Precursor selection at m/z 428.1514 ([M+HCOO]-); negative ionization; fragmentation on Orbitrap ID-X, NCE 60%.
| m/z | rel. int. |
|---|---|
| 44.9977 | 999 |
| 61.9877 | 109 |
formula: C19H27Cl2N3O
smiles: CN(C)CC1CCN(C(=O)NCC2CC2c2ccc(Cl)cc2Cl)CC1
